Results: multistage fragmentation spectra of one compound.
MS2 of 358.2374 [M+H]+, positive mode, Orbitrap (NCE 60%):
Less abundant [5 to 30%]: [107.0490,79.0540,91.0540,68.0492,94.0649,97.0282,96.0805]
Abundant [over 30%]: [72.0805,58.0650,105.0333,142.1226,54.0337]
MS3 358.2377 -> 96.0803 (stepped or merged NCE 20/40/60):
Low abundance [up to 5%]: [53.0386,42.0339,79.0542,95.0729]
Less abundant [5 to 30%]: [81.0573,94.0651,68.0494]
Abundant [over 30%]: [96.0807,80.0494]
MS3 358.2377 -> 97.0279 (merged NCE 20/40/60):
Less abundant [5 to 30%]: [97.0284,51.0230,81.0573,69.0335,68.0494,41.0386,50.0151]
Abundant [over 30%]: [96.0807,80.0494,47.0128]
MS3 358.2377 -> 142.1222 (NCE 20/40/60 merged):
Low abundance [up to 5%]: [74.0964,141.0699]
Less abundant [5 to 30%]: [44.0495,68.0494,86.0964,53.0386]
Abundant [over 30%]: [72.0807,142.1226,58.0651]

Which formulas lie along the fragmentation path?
C22H32NO3+ -(C16H22O3)-> C6H10N+
C22H32NO3+ -(C17H27NO)-> C5H5O2+
C22H32NO3+ -(C14H16O2)-> C8H16NO+
formula: C22H31NO3
class: Benzene and substituted derivatives
smiles: CCN(CC)CC#CCOC(=O)C(O)(c1ccccc1)C1CCCCC1
name: oxybutynin
